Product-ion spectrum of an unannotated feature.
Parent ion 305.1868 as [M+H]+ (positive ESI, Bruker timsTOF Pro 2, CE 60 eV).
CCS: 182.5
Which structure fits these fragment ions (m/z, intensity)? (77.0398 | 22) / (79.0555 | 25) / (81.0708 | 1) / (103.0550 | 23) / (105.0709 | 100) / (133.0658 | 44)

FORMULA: C17H24N2O3
SMILES: Cc1cc(C)cc(C(=O)NCC(=O)NC2(C)CCOCC2)c1
